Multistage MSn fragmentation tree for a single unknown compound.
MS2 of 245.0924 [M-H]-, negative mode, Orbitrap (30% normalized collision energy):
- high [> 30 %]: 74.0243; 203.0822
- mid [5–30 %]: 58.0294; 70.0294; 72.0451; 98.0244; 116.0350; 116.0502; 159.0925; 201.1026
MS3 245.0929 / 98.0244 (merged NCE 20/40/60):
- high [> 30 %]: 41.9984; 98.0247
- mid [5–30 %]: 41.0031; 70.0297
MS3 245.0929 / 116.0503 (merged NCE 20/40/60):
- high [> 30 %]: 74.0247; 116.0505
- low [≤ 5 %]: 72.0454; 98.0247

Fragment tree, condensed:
C13H13N2O3-, minus C9H9NO gives C4H4NO2-
C13H13N2O3-, minus C5H7NO3 gives C8H6N-
{"formula": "C13H14N2O3", "class": "Carboxylic acids and derivatives / Amino acids, peptides, and analogues", "smiles": "CC(=O)NC(Cc1c[nH]c2ccccc12)C(=O)O", "name": "N-Acetyl-L-tryptophan"}
